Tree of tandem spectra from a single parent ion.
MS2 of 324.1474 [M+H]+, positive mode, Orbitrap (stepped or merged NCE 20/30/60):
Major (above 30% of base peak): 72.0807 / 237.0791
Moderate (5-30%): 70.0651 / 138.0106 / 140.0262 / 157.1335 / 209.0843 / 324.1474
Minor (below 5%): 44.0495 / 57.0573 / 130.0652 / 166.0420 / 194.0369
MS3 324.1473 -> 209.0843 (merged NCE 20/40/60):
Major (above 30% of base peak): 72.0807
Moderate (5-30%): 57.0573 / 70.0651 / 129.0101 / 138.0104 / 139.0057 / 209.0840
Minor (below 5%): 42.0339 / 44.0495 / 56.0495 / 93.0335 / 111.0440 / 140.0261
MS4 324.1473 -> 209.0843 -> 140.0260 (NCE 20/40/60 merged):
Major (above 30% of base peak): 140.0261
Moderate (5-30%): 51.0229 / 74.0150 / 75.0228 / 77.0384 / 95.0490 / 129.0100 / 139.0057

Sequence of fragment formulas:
C16H23ClN3O2+ -(C5H9NO2)-> C11H14ClN2+ -(C4H7N)-> C7H7ClN+
Which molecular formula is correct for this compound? C16H22ClN3O2
Best-matching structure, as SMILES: N(C(=O)CN(C)C1CCN(c2ccccc2Cl)C1=O)C(C)C
